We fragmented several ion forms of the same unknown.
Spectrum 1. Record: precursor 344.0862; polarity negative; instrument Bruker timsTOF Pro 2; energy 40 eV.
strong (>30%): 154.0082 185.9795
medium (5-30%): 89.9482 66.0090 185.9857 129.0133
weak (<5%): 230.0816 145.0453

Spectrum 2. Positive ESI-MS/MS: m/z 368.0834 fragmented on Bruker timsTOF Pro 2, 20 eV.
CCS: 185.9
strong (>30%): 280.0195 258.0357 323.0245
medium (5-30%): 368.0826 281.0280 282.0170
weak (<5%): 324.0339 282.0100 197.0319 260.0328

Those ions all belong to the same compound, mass 345.0935 from 344.0862 as [M-H]-; 345.0942 from 368.0834 as [M+Na]+.
formula: C12H19N5O3S2
fragments: from the [M-H]- precursor, 185.9795 C5H4N3OS2-, 154.0082 C5H4N3OS-, 129.0133 C4H5N2OS-
smiles: CCNC(=O)NC(=O)C(C)Sc1nnc(N2CCOCC2)s1
name: 3-ethyl-1-(2-{[5-(morpholin-4-yl)-1,3,4-thiadiazol-2-yl]sulfanyl}propanoyl)urea
